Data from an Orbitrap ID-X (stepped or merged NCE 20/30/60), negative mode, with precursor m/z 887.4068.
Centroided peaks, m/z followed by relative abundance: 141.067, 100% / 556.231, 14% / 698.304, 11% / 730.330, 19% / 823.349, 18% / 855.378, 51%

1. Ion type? [M-H]-
2. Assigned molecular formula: C49H54F2N8O6
3. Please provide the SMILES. COC(=O)NC(C(=O)N1CC2(CC2)CC1c1ncc(-c2ccc3c(c2)C(F)(F)c2cc(-c4ccc5nc(C6C7CCC(C7)N6C(=O)C(NC(=O)OC)C(C)C)[nH]c5c4)ccc2-3)[nH]1)C(C)C
4. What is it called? Ledipasvir
